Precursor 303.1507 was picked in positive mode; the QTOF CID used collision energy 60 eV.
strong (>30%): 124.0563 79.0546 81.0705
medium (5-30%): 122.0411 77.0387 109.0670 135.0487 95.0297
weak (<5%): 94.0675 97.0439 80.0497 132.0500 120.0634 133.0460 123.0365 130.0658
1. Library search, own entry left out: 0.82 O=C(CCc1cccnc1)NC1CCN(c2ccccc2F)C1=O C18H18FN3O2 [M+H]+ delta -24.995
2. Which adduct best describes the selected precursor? [M+H-H2O]+
3. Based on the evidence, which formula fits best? C17H21FN2O3
4. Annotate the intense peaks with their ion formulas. 124.0563 C7H7FN+, 81.0705 C6H9+, 79.0546 C6H7+
5. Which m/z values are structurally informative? 77.0387 = phenyl
6. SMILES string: O=C(CC1(O)CCCC1)NC1CCN(c2ccccc2F)C1=O
